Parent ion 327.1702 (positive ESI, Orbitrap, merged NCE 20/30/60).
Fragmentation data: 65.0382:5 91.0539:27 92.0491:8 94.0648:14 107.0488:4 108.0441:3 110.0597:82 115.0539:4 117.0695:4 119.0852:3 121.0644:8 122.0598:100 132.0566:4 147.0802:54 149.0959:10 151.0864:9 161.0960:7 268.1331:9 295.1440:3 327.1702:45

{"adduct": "[M+H]+", "precursor_ion": "C19H23N2O3+", "fragments": "151.0864 C8H11N2O+; 149.0959 C10H13O+; 147.0802 C10H11O+; 122.0598 C7H8NO+; 121.0644 C8H9O+; 110.0597 C6H8NO+; 94.0648 C6H8N+; 91.0539 C7H7+", "formula": "C19H22N2O3", "groups": "amide, methoxy, benzene ring, pyridine", "name": "1-(4-METHOXYPHENYL)-N-[(2-METHOXYPYRIDIN-3-YL)METHYL]-N-METHYLCYCLOPROPANE-1-CARBOXAMIDE", "smiles": "COc1ccc(C2(C(=O)N(C)Cc3cccnc3OC)CC2)cc1"}
